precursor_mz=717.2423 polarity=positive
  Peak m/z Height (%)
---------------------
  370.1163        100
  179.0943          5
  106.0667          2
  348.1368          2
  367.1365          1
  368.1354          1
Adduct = [2M+Na]+
Formula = C20H17N3O3
Rdbe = 14
Groups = amide, benzene ring
Smiles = CNC(=O)C1Cc2ccccc2N1C(=O)c1coc(-c2ccccc2)n1
Instrument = Bruker timsTOF Pro 2
Collision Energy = 20/40/60 eV combined
Ccs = 236.2
